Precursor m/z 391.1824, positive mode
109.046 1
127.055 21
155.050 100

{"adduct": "[M+H]+", "formula": "C24H23FN2O2", "fragments": "127.055 C10H7+", "groups": "amide, benzene ring, piperidine, aryl fluoride", "smiles": "O=C(NCc1ccccc1F)C1CCCN(C(=O)c2cccc3ccccc23)C1", "instrument": "Bruker timsTOF Pro 2", "collision_energy": "40 eV", "ccs": "191.9"}
